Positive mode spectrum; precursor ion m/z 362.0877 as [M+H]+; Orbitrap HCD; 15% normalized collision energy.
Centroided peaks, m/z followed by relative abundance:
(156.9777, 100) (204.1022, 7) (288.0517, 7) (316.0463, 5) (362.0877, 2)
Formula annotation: C18H19NO3S2. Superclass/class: Organic acids and derivatives > Carboxylic acids and derivatives > Amino acids, peptides, and analogues. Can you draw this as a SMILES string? CCOC(=O)C1Cc2ccccc2CN1C(=O)c1ccc(SC)s1.
